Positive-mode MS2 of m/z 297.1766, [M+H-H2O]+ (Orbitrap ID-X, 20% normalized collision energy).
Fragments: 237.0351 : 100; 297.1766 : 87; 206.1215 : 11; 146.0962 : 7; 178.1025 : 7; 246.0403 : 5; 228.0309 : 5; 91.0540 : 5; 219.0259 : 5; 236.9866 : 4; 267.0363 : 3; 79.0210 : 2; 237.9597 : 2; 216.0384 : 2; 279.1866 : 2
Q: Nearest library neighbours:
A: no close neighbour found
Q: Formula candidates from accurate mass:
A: C10H26N4O7 (-0.8 ppm), C19H23FN2O (+1.4 ppm), C16H24F2N2O2 (-2.2 ppm), C9H24F2N8S (-4.4 ppm); 10 CHNOPSFCl formulas within 5 ppm
Q: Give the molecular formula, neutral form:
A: C19H23FN2O
Q: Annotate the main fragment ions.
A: 206.1215 C12H15FN2+, 178.1025 C11H13FN+, 146.0962 C10H12N+
Q: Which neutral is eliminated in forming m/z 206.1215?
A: C7H7
Q: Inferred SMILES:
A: OC(CN1CCN(Cc2ccccc2)CC1)c1ccc(F)cc1
